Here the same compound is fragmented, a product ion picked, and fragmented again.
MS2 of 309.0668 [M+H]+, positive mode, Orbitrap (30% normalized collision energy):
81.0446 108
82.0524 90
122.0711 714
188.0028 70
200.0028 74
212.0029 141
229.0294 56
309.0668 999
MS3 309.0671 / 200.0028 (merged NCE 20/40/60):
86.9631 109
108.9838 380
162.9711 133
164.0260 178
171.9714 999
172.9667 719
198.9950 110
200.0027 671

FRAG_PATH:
C14H15Cl2N4+, minus C5H7N3 gives C9H8Cl2N+
Candidate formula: C14H14Cl2N4. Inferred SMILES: Clc1ccc(N2CCN(c3cnccn3)CC2)cc1Cl. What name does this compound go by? 2-[4-(3,4-dichlorophenyl)piperazin-1-yl]pyrazine.
